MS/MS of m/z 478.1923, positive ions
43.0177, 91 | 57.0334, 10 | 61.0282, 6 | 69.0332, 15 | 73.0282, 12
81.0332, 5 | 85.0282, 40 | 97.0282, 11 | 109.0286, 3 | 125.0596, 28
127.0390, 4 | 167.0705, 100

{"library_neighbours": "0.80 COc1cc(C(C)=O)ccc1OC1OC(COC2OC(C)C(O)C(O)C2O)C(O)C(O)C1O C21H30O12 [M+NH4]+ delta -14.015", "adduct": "[M+NH4]+", "formula": "C20H28O12", "smiles": "COc1cc(C(C)=O)ccc1OC1OC(COC2OCC(O)C(O)C2O)C(O)C(O)C1O", "name": "Neolloydosin", "instrument": "Orbitrap ID-X", "collision_energy": "NCE 60"}
